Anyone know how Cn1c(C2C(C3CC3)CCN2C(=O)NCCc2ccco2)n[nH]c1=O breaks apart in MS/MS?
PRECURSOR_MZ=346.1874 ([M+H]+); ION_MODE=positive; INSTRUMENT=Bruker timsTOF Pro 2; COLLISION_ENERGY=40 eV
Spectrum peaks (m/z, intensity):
68.050|3
69.058|2
81.071|11 C6H9+
91.054|3 C7H7+
93.070|7 C7H9+
95.049|3 C6H7O+
100.051|19 C3H6N3O+
110.097|100 C7H12N+
112.051|9 C4H6N3O+
140.084|3 C6H10N3O+
164.083|4 C8H10N3O+
167.093|2 C7H11N4O+
178.097|4 C9H12N3O+
180.112|2 C9H14N3O+
192.114|16 C10H14N3O+
209.141|3 C10H17N4O+
235.120|5 C11H15N4O2+
CCS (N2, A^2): 179.3
